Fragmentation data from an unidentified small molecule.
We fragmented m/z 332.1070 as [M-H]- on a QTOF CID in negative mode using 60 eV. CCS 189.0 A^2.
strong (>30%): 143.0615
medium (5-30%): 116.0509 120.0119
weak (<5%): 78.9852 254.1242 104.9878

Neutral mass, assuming [M-H]-: 332.1070 + 1.0073 = 333.1143 Da.
With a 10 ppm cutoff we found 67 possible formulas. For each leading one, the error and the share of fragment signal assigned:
C15H21ClFNO4 -0.1 ppm, 100%
C14H21FNO5P +0.4 ppm, 100%
C16H19N3O3S -1.3 ppm, 98%
C13H17F2N3O5 +1.9 ppm, 100%
C16H16FN3O4 +5.4 ppm, 100%
C13H17F2N3O5 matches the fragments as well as C16H19N3O3S; still, the formula is C16H19N3O3S (-1.3 ppm, RDBE 9).
Interpretation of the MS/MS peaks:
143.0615 C9H7N2-, loss of C7H11NO3S
120.0119 C3H6NO2S-, loss of C13H12N2O
78.9852 CH3O2S-, loss of C15H15N3O
Bond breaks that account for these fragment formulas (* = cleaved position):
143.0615 *Nc1cnc2ccccc2c1
78.9852 *S(C)(=O)=O
Conclusion: 1-methanesulfonyl-N-(quinolin-3-yl)piperidine-3-carboxamide, C16H19N3O3S, CS(=O)(=O)N1CCCC(C(=O)Nc2cnc3ccccc3c2)C1.
